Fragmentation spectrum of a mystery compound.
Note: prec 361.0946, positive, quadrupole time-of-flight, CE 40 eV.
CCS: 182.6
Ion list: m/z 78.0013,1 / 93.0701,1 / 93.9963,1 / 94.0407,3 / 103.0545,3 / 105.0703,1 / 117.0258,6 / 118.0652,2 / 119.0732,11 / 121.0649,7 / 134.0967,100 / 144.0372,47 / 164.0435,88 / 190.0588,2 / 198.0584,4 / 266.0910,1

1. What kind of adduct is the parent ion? [M+H]+
2. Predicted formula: C14H15F3N4O2S
3. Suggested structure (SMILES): CNS(=O)(=O)c1ccc(C(C)Nc2nccc(C(F)(F)F)n2)cc1
4. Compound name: N-methyl-4-(1-{[4-(trifluoromethyl)pyrimidin-2-yl]amino}ethyl)benzene-1-sulfonamide
